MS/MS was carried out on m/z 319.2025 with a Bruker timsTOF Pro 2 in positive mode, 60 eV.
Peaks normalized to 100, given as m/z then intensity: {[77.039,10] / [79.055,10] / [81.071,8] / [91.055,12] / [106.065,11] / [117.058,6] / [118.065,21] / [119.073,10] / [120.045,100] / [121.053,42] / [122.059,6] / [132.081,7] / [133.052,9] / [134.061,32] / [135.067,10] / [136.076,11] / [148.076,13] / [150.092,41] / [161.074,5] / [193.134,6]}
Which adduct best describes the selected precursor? [M+H]+
Enter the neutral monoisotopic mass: 318.1943
What's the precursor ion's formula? C18H27N2O3+
What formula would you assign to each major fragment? 150.092 C9H12NO+; 148.076 C9H10NO+; 134.061 C8H8NO+; 121.053 C7H7NO+; 120.045 C7H6NO+; 118.065 C8H8N+; 106.065 C7H8N+; 91.055 C7H7+
Annotation, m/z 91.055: C7H7+
Loss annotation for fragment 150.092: C9H15NO2
Key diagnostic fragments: 77.039 = phenyl
Q: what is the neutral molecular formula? C18H26N2O3
IHD? 7
Substructure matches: amide; methoxy; aniline nitrogen; benzene ring; piperazine
Structure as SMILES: COc1ccccc1N1CCN(C(=O)C2CCCOC2C)CC1
